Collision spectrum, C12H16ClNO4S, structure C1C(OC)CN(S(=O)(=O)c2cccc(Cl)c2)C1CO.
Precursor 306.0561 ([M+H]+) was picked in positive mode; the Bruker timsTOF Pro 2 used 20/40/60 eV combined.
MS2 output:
68.0499[10%]
74.0155[3%]
75.0234[18%]
80.0499[11%]
82.0652[13%]
83.0732[7%]
98.0604[23%]
100.0766[7%]
111.0004[100%]
113.0843[88%]
114.0551[3%]
128.0714[17%]
139.0057[7%]
158.9681[4%]
174.9619[19%]
256.0200[39%]
274.0312[10%]
288.0459[48%]
306.0561[11%]
Ion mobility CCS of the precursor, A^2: 160.3
